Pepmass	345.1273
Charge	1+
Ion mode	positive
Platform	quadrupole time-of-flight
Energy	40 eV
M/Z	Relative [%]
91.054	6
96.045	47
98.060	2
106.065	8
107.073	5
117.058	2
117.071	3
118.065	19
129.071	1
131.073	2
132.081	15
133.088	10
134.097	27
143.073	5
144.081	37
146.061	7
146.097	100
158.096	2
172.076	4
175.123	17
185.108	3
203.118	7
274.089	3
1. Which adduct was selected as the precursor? [M+H]+
2. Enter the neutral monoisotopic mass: 344.1195
3. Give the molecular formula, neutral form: C18H20N2O3S
4. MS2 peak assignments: 175.123 C11H15N2+, 146.097 C10H12N+, 144.081 C10H10N+, 134.097 C9H12N+, 133.088 C9H11N+, 132.081 C9H10N+, 118.065 C8H8N+, 96.045 C5H6NO+
5. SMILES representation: CN1CCC(Nc2cccc(CS(=O)(=O)c3ccccc3)c2)C1=O
6. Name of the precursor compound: 3-({3-[(benzenesulfonyl)methyl]phenyl}amino)-1-methylpyrrolidin-2-one
